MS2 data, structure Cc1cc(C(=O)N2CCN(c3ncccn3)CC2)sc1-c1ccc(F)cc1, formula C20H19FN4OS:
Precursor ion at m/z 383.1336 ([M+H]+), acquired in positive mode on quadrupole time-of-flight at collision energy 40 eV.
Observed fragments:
(147.0613, 10%)
(219.0286, 100%)
(221.0254, 5%)
Ion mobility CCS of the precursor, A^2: 191.2
